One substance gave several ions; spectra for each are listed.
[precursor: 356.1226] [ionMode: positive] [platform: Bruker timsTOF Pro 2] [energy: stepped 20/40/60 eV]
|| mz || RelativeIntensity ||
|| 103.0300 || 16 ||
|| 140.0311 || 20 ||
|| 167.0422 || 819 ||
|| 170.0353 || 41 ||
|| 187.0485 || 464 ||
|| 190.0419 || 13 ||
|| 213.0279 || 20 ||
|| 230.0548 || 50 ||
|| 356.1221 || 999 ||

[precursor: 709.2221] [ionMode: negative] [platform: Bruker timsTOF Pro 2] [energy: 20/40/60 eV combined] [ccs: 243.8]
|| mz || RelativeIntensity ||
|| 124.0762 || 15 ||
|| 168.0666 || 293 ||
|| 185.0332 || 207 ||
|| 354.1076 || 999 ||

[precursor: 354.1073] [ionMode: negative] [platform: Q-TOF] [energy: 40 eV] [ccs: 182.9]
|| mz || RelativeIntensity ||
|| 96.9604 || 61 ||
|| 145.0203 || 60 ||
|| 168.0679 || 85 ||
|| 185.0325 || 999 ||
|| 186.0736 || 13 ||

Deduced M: 355.1153 from 356.1226 as [M+H]+, 355.1147 from 709.2221 as [2M-H]-, 355.1146 from 354.1073 as [M-H]-.
MolecularFormula: C16H16F3N3O3. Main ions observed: from the [M-H]- precursor, 185.0325 C8H4F3N2-, 168.0679 C8H10NO3-, 145.0203 C8H2FN2-. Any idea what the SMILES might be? C1CC(C(=O)O)CCC1NC(=O)c1c(C(F)(F)F)nc2ccccn12.
